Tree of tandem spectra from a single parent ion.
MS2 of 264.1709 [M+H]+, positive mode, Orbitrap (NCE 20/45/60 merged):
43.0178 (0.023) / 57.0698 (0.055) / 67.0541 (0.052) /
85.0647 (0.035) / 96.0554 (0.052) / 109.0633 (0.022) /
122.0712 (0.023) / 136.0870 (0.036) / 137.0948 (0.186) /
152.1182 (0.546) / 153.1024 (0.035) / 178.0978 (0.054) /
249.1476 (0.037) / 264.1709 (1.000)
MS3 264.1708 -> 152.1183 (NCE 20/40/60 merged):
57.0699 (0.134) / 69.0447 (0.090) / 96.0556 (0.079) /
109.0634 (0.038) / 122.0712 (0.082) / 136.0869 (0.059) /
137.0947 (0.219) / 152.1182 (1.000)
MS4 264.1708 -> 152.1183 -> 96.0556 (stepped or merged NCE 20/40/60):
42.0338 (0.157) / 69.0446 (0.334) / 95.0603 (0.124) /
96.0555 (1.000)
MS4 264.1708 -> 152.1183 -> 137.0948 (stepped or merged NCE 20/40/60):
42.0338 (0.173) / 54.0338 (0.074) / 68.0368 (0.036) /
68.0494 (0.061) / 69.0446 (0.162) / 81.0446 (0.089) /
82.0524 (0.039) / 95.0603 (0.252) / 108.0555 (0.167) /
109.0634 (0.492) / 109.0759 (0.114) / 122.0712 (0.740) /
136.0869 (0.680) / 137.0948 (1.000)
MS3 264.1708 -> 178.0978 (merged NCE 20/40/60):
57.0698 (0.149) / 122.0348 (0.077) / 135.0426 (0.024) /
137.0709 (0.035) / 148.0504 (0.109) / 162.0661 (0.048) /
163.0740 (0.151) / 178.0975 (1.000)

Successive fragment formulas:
C14H22N3O2+ -(C6H8O2)-> C8H14N3+ -(C4H8)-> C4H6N3+
C14H22N3O2+ -(C6H8O2)-> C8H14N3+ -(CH3)-> C7H11N3+
C14H22N3O2+ -(C5H10O)-> C9H12N3O+
1. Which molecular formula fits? C14H21N3O2
2. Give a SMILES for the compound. CC(C)(C)c1ncc(NC(=O)C2CCOCC2)cn1
